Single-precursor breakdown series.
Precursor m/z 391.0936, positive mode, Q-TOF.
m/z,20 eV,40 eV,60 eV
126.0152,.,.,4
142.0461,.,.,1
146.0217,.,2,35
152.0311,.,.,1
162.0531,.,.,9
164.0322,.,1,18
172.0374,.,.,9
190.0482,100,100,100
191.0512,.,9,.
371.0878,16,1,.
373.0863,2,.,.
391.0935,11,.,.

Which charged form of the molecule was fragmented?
[M+H]+
Key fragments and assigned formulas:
371.0878 C16H17F2N2O4S+, 190.0482 C8H7F3NO+, 164.0322 C6H5F3NO+, 146.0217 C6H3F3N+
Which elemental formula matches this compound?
C16H17F3N2O4S
Inferred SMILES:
CN(C)S(=O)(=O)c1ccc(OCCn2cc(C(F)(F)F)ccc2=O)cc1
